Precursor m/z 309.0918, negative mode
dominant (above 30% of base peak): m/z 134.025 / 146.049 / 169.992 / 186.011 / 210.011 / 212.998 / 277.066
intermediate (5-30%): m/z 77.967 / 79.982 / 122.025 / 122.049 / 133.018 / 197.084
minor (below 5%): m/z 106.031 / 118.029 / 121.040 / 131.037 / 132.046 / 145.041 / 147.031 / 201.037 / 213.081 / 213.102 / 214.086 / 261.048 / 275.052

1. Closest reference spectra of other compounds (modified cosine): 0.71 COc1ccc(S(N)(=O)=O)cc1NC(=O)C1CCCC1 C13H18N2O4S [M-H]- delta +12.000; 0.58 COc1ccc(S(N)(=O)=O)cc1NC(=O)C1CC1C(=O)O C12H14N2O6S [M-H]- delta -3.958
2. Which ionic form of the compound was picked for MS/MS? [M-H]-
3. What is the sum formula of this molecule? C14H18N2O4S
4. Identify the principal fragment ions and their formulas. 277.066 C13H13N2O3S-; 212.998 C7H5N2O4S-; 210.011 C8H6N2O3S-
5. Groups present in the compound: amide, methoxy, sulfonamide, benzene ring
6. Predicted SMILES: c1cc(S(N)(=O)=O)cc(NC(=O)CC2C=CCC2)c1OC
7. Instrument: Bruker timsTOF Pro 2
8. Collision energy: 40 eV
9. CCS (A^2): 174.8
